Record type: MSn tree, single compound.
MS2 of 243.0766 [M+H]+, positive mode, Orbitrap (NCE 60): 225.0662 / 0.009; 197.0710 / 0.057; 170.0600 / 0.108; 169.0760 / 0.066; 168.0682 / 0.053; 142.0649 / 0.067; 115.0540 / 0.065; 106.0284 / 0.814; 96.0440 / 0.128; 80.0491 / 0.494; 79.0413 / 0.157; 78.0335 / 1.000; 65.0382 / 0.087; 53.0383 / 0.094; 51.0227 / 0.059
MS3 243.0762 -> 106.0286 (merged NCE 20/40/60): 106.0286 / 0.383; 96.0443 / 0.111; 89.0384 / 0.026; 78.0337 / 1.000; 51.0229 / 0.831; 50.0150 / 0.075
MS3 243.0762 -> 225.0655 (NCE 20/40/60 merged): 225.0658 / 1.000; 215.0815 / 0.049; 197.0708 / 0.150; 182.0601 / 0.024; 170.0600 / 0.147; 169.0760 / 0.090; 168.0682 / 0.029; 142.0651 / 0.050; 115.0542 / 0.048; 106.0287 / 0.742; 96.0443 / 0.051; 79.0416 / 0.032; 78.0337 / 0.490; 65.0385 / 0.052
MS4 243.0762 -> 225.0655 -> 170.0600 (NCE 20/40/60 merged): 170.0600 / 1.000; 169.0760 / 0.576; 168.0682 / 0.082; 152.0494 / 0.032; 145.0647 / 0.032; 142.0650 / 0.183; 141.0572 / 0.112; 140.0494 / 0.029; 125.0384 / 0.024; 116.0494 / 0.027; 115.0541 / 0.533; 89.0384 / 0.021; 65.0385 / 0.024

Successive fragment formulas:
C13H11N2O3+ -(C7H7NO2)-> C6H4NO+
C13H11N2O3+ -(H2O)-> C13H9N2O2+ -(C2HNO)-> C11H8NO+
- Based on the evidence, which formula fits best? C13H10N2O3
- Report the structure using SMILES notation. O=C(O)c1cccc(NC(=O)c2cccnc2)c1
